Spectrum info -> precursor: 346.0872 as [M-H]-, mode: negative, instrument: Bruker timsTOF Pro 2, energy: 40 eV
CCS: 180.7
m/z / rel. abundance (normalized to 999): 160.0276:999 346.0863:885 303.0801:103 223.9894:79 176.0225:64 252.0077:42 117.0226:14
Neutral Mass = 347.0940
Precursor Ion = C16H16N3O4S-
Fragments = 252.0077 C9H6N3O4S-, 160.0276 C8H4N2O2-
Formula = C16H17N3O4S
Rdbe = 10
Groups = sulfonamide, benzene ring, pyrimidine
Smiles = O=c1[nH]c(=O)c2cc(S(=O)(=O)N3CC4C5CCC(C5)C43)ccc2[nH]1
